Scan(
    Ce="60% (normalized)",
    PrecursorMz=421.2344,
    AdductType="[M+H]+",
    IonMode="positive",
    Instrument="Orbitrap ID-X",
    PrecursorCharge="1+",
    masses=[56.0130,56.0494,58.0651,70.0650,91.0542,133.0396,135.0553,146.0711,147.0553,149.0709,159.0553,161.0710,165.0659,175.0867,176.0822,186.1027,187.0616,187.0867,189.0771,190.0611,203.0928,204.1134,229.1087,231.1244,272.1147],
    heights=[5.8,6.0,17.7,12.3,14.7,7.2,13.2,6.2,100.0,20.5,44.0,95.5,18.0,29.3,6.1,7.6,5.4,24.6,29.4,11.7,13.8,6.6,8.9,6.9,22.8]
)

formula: C23H28N6O2
diagnostic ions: 91.0542 = benzyl/tropylium
smiles: CC(C)c1noc(-c2cccnc2N2CCCN(C(=O)NCc3ccccc3)CC2)n1
name: N-BENZYL-4-{3-[3-(PROPAN-2-YL)-1,2,4-OXADIAZOL-5-YL]PYRIDIN-2-YL}-1,4-DIAZEPANE-1-CARBOXAMIDE
